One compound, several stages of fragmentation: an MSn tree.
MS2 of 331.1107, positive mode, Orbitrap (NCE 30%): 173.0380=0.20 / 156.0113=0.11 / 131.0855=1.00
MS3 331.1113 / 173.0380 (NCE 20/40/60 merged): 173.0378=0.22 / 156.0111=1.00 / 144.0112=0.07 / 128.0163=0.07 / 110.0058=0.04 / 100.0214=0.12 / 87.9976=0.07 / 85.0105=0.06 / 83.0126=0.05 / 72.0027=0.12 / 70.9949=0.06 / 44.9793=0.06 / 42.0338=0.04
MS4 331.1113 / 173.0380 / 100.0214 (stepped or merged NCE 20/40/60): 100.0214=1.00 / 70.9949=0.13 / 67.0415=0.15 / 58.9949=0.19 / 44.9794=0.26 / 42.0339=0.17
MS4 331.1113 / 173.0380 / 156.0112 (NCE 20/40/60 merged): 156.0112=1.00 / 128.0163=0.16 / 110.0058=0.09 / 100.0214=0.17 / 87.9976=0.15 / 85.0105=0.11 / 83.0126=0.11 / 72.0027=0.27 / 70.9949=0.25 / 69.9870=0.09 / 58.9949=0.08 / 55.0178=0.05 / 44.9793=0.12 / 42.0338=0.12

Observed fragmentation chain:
C17H19N2O3S+, minus C11H10O gives C6H9N2O2S+, minus C2H3NO2 gives C4H6NS+
C17H19N2O3S+, minus C11H10O gives C6H9N2O2S+, minus H3N gives C6H6NO2S+
Q: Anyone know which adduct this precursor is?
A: [M+H]+
Q: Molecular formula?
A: C17H18N2O3S
Q: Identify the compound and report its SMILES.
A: Cc1nc(CNC(=O)C2CCCc3ccccc32)sc1C(=O)O
